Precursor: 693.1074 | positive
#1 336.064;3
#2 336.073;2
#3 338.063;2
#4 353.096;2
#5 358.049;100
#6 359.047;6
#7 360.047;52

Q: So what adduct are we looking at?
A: [2M+Na]+
Q: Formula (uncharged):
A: C13H18ClNO5S
Q: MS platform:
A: Bruker timsTOF Pro 2
Q: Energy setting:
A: 20 eV
Q: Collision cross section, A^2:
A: 257.3
